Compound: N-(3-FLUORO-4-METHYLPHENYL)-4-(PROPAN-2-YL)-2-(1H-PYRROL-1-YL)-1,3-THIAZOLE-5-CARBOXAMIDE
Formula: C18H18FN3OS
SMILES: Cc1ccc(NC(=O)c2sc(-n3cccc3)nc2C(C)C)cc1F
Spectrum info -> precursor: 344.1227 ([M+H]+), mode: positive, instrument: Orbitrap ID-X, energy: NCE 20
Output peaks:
>30%: 344.1218 [C18H19FN3OS+]; 219.0585 [C11H11N2OS+]. 5-30%: 193.0792 [C10H13N2S+].
